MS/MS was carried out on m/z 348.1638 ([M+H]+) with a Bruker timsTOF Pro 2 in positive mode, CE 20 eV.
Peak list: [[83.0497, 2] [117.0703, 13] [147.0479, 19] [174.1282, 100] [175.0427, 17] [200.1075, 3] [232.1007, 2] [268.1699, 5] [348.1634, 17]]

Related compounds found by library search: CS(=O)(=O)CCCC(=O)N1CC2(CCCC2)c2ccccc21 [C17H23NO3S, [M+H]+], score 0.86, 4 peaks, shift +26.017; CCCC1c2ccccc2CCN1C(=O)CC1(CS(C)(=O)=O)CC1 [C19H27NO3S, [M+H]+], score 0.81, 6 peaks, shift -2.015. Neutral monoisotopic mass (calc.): 347.1555. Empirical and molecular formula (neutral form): C19H25NO3S. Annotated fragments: 268.1699 C18H22NO+; 175.0427 C7H11O3S+; 174.1282 C12H16N+; 147.0479 C6H11O2S+; 117.0703 C9H9+. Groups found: amide, sulfone, benzene ring. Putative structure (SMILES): CS(=O)(=O)CC1(CC(=O)N(C2CC2)C2Cc3ccccc3C2)CC1. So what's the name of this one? N-cyclopropyl-N-(2,3-dihydro-1H-inden-2-yl)-2-[1-(methanesulfonylmethyl)cyclopropyl]acetamide.
